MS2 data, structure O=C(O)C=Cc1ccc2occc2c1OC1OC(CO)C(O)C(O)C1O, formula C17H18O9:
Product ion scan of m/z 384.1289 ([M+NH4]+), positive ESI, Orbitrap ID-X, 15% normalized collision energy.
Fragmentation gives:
[187.0393,13] "C11H7O3+"
[205.0498,100] "C11H9O4+"
